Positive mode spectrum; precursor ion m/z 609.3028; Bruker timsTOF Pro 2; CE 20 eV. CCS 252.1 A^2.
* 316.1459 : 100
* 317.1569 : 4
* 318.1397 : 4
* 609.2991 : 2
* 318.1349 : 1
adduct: [2M+Na]+
neutral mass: 293.1562
formula: C15H23N3OS
